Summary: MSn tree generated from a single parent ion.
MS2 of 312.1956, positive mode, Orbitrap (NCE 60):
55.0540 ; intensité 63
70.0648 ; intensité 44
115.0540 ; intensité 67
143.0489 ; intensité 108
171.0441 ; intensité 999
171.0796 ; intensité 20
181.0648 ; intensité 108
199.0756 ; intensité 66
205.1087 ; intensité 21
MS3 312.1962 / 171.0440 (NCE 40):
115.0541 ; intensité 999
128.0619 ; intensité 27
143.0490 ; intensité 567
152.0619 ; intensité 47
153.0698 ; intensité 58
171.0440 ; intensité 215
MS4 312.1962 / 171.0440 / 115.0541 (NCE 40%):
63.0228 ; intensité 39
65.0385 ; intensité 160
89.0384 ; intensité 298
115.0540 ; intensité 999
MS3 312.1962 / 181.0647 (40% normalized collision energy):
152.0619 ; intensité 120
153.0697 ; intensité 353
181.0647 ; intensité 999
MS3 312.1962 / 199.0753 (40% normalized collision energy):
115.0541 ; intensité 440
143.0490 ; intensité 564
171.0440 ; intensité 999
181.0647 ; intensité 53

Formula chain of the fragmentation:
C20H26NO2+, minus C9H19N gives C11H7O2+, minus C2O2 gives C9H7+
C20H26NO2+, minus C7H17NO gives C13H9O+
C20H26NO2+, minus C7H15N gives C13H11O2+
What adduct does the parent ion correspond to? [M+H]+
Identify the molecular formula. C20H25NO2
Inferred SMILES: CCOc1ccc2ccccc2c1C(=O)NC1CCCCCC1
